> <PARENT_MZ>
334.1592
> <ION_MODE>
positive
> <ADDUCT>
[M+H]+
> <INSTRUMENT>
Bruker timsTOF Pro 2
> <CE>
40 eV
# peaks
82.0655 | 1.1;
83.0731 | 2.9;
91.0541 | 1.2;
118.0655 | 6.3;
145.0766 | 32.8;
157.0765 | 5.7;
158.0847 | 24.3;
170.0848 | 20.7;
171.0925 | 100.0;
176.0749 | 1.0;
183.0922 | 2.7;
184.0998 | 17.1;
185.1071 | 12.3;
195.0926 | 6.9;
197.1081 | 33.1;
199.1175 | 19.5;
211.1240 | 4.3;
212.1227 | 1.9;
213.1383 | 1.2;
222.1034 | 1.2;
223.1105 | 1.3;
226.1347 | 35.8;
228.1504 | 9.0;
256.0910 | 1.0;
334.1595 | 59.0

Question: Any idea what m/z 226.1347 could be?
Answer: C14H16N3+
Question: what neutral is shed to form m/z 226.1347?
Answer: C3H8O2S
Question: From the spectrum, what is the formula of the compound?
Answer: C17H23N3O2S
Question: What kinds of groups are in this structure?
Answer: sulfonamide; benzene ring; piperidine; imidazole
Question: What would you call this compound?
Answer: 3-(4-phenyl-1H-imidazol-2-yl)-1-(propane-1-sulfonyl)piperidine
Question: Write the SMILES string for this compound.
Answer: CCCS(=O)(=O)N1CCCC(c2nc(-c3ccccc3)c[nH]2)C1
